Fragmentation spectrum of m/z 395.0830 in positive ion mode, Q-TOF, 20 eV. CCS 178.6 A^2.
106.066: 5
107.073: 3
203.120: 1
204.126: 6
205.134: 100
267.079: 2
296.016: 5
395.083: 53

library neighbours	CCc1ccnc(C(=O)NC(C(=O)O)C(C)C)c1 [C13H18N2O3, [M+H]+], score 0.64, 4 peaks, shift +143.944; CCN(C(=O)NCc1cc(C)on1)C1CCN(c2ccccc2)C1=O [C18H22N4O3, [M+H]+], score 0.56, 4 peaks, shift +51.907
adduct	[M+H]+
formula	C18H19ClN2O4S
precursor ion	C18H20ClN2O4S+
smiles	O=C1CCCCN1Cc1cccc(NS(=O)(=O)c2cccc(Cl)c2O)c1
